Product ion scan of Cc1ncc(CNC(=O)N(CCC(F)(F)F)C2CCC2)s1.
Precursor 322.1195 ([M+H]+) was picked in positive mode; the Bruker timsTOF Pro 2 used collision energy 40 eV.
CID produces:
dominant (>30%): 155.0281. intermediate (5-30%): 113.0297,157.0237. minor (<5%): 112.0220.
